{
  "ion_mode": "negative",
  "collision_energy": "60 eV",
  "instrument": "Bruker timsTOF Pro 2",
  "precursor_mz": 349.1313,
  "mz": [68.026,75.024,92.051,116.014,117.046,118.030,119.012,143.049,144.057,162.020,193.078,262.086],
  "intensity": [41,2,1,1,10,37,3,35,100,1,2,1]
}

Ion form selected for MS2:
[M-H]-
Monoisotopic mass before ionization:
350.1379
Composition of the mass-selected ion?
C19H17N4O3-
Assigned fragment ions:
144.057 C8H6N3-; 118.030 C7H4NO-; 68.026 C2H2N3-
Fragment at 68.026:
C2H2N3-
Precursor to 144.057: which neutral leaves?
C11H11NO3
So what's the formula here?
C19H18N4O3
What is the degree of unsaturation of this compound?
13
Please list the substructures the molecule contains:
ester; amide; benzene ring
2D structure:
CC(C)OC(=O)c1ccc(NC(=O)c2ccc(-n3cncn3)cc2)cc1
